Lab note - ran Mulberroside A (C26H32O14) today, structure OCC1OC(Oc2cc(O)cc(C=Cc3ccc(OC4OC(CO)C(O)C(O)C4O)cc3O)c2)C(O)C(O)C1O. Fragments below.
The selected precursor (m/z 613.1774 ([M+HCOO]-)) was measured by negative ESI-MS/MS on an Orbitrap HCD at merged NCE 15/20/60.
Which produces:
strong (>30%): 243.0653 [C14H11O4-] 405.1173 [C20H21O9-] 567.1698 [C26H31O14-]
medium (5-30%): 157.0654 159.0447 [C10H7O2-] 175.0760 181.0654 [C13H9O-] 185.0237 [C11H5O3-] 199.0757 [C13H11O2-] 201.0550 [C12H9O3-] 225.0550 [C14H9O3-]
weak (<5%): 173.0603 [C11H9O2-]
